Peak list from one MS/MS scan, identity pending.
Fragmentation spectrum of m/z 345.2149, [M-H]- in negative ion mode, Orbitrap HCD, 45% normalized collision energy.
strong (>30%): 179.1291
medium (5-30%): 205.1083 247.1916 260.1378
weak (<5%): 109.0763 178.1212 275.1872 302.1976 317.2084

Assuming [M-H]-, what neutral mass results? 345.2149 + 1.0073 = 346.2222 Da.
Candidates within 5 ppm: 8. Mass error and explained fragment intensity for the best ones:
C16H34N4S2 -0.9 ppm, 94%
C11H26F4N8 +1.5 ppm, 13%
C15H30N4O5 +1.6 ppm, 76%
C16H26N8O -2.3 ppm, 100%
C18H29F3N2O -3.0 ppm, 18%
C16H26N8O is favoured by the fragmentation data (-2.3 ppm; RDBE 8).
Peak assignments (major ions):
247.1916 C14H23N4-, loss of C2H2N4O
205.1083 C10H13N4O-, loss of C6H12N4
179.1291 C9H15N4-, loss of C7H10N4O
Interpreted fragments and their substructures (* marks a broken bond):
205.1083 *C(=O)Nc1n[nH]c(CCC2CCCC2)n1
179.1291 *Nc1n[nH]c(CCC2CCCC2)n1
Formula C16H26N8O - structure CCC(C)C(C(=O)Nc1n[nH]c(CCC2CCCC2)n1)n1cnnn1.
